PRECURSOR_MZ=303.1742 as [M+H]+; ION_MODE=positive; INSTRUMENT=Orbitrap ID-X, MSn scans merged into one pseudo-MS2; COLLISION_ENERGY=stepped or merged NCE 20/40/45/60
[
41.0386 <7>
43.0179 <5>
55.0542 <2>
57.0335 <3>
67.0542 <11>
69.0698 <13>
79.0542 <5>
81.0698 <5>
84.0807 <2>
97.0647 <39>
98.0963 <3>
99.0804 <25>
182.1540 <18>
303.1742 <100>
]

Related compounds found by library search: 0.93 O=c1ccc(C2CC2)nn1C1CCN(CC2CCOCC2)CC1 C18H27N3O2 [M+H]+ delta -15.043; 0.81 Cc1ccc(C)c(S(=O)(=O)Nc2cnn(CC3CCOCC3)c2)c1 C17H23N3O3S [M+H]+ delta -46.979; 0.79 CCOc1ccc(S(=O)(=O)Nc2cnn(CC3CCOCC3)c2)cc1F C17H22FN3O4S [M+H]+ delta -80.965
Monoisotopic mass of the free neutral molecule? 302.1664
Formula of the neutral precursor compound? C14H26N2O3S
Rings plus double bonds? 3
Elucidated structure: O=S(=O)(NC1CCN(CC2CCOCC2)CC1)C1CC1
